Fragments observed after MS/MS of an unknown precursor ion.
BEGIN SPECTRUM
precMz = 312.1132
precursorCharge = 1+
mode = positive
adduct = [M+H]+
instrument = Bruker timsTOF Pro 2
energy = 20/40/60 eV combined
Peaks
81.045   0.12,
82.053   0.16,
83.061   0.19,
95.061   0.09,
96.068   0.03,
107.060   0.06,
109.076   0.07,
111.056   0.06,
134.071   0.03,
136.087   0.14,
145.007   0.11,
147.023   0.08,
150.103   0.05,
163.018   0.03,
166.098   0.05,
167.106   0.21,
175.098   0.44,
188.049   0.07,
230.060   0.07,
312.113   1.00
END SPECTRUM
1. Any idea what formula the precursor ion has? C12H18N5O3S+
2. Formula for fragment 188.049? C6H10N3O2S+
3. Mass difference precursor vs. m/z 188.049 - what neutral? C6H8N2O
4. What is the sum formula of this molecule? C12H17N5O3S
5. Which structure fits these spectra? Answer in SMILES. Cn1cnc(S(=O)(=O)N2CCOC(c3cnn(C)c3)C2)c1
6. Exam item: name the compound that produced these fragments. 4-[(1-methyl-1H-imidazol-4-yl)sulfonyl]-2-(1-methyl-1H-pyrazol-4-yl)morpholine
